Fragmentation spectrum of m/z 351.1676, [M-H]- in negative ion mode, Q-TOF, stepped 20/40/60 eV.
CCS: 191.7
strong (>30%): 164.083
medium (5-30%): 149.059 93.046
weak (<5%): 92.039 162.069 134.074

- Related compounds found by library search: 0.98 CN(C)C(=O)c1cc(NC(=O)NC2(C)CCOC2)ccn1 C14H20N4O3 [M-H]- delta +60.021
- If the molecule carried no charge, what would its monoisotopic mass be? 352.1747
- State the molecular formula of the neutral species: C16H24N4O5
- For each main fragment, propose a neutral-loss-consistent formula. 164.083 C8H10N3O-, 93.046 C5H5N2-
- Enter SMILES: COCC(C)(CC(=O)OC)NC(=O)Nc1ccnc(C(=O)N(C)C)c1
